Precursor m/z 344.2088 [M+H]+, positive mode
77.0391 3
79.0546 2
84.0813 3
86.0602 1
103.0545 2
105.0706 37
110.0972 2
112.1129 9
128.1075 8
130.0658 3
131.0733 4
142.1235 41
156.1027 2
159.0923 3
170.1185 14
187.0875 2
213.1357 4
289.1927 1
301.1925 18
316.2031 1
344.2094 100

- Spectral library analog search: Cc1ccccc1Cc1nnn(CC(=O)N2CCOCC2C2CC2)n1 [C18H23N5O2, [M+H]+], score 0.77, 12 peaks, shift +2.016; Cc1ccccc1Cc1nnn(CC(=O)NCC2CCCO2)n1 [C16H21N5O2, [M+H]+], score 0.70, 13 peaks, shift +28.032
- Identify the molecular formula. C18H25N5O2
- Annotate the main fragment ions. 170.1185 C9H16NO2+; 142.1235 C8H16NO+; 128.1075 C7H14NO+; 112.1129 C7H14N+; 105.0706 C8H9+
- Hydrogen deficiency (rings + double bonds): 9
- Can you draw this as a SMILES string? Cc1ccc(Cc2nnn(CC(=O)N3CC(C)OC(C)(C)C3)n2)cc1
- Which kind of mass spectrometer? Bruker timsTOF Pro 2
- CE: stepped 20/40/60 eV
- Collision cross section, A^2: 189.6
